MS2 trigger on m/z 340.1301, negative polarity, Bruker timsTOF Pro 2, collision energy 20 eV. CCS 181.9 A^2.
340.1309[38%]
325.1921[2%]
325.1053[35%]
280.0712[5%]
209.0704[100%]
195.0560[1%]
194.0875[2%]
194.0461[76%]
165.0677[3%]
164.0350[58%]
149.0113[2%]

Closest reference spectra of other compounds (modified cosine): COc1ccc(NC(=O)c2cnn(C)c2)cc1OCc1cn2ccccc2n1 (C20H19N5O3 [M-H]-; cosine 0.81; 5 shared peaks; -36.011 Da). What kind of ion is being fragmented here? [M-H]-. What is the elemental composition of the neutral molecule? C18H19N3O4. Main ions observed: 325.1053 C17H15N3O4-, 280.0712 C15H10N3O3-, 209.0704 C13H9N2O-, 194.0461 C9H8NO4-, 164.0350 C8H6NO3-. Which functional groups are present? amide, methoxy, benzene ring, pyridine, imidazole. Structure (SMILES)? COCC(=O)Nc1ccc(OC)c(OCc2cn3ccccc3n2)c1.
